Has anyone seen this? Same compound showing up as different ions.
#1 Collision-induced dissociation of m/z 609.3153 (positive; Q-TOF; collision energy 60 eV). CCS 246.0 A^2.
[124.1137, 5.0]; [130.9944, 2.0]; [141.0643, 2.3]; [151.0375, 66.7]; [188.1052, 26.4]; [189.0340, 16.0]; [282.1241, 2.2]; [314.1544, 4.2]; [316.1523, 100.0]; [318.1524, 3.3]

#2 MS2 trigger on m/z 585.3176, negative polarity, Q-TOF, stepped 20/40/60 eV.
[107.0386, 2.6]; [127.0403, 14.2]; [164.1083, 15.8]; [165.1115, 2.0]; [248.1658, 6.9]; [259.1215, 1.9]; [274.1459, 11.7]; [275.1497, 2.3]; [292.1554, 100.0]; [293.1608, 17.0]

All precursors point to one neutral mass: 293.1630 from 609.3153 as [2M+Na]+; 293.1624 from 585.3176 as [2M-H]-.
- State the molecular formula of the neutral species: C16H23NO4
- Which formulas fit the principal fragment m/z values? from the [2M+Na]+ precursor, 316.1523 C16H23NNaO4+; 188.1052 C10H15NNaO+; 151.0375 C6H8NaO3+; 124.1137 C8H14N+
- What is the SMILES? CCC(C)Oc1cccc(NC(=O)CC(C)(C)C(=O)O)c1
- Name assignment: 3-{[3-(butan-2-yloxy)phenyl]carbamoyl}-2,2-dimethylpropanoic acid
